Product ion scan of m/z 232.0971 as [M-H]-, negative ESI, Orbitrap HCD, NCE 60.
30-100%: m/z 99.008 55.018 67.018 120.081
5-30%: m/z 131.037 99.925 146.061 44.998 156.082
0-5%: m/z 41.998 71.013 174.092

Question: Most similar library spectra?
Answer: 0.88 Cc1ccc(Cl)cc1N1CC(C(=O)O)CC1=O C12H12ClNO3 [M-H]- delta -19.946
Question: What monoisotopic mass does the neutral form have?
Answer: 233.1052
Question: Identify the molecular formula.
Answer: C13H15NO3
Question: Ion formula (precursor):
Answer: C13H14NO3-
Question: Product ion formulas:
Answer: 156.082 C11H10N-; 146.061 C9H8NO-; 131.037 C8H5NO-; 120.081 C8H10N-; 99.008 C4H3O3-; 67.018 C4H3O-; 55.018 C3H3O-; 44.998 CHO2-
Question: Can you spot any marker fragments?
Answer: 41.998 = cyanate
Question: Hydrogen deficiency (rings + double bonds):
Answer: 7
Question: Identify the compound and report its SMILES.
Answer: CCc1ccccc1N1CC(C(=O)O)CC1=O
